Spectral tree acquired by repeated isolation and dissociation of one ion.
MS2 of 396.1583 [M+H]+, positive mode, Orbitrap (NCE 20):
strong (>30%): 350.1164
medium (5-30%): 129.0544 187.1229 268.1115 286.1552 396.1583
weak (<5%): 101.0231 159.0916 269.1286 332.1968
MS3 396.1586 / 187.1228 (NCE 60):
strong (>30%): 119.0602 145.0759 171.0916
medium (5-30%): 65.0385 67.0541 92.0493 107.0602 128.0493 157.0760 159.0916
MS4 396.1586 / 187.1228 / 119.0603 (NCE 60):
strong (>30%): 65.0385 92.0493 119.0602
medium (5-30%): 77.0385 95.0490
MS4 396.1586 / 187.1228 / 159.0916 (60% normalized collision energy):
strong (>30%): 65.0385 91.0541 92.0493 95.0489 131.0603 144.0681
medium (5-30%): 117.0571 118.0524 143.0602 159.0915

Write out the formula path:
C18H26N3O5S+, minus C6H11NO5S gives C12H15N2+, minus C5H8 gives C7H7N2+
C18H26N3O5S+, minus C6H11NO5S gives C12H15N2+, minus C2H4 gives C10H11N2+
FORMULA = C18H25N3O5S
SMILES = CCOC(=O)CCC(=O)N1CCC(N2c3ccccc3N(C)S2(=O)=O)CC1
